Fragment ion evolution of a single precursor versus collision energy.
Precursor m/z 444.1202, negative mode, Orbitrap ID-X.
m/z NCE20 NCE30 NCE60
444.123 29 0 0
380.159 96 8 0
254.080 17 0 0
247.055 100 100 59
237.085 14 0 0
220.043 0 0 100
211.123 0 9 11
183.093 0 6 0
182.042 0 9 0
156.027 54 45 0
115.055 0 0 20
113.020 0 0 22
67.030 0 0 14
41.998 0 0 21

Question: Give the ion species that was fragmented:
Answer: [M-H]-
Question: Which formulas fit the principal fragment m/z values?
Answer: 380.159 C22H20F2N3O-; 237.085 C12H11F2N2O-; 220.043 C11H10NO2S-; 211.123 C14H15N2-; 156.027 C7H4F2NO-; 67.030 C3H3N2-; 41.998 CNO-
Question: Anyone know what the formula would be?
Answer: C22H21F2N3O3S
Question: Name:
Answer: (3,5-DIFLUOROPHENYL)[4-(4-METHYL-1,1-DIOXIDO-5-PHENYL-3-ISOTHIAZOLYL)-1,4-DIAZEPAN-1-YL]METHANONE
Question: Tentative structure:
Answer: c1cccc(C2=C(C)C(N3CCCN(C(=O)c4cc(F)cc(F)c4)CC3)=NS2(=O)=O)c1
